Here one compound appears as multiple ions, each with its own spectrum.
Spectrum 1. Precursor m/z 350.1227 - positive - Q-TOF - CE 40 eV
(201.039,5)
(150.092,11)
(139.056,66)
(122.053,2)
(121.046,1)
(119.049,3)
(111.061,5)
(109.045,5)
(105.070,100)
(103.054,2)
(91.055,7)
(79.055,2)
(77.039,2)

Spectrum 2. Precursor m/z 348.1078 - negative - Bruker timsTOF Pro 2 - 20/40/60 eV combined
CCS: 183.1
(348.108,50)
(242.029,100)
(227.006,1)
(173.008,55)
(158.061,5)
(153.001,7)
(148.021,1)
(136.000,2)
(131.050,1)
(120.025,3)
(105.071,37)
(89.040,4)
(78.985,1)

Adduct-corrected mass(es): 349.1154 from 350.1227 as [M+H]+, 349.1151 from 348.1078 as [M-H]-.
- Elemental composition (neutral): C18H20FNO3S
- Label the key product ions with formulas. from the [M-H]- precursor, 242.029 C10H9FNO3S-; 173.008 C7H6FO2S-; 158.061 C10H8NO-; 153.001 C7H5O2S-; 105.071 C8H9-
- Best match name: N-[1-(3-fluoro-4-methanesulfonylphenyl)ethyl]-2-(3-methylphenyl)acetamide
- Structure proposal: Cc1cccc(CC(=O)NC(C)c2ccc(S(C)(=O)=O)c(F)c2)c1
